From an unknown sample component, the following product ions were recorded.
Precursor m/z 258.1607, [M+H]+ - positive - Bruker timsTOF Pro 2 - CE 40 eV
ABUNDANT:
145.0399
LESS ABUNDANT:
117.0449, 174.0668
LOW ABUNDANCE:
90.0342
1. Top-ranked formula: C15H19N3O
2. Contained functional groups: amide, benzene ring, imidazole
3. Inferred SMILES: CC1(C)CN(C(=O)c2nc3ccccc3[nH]2)C1(C)C
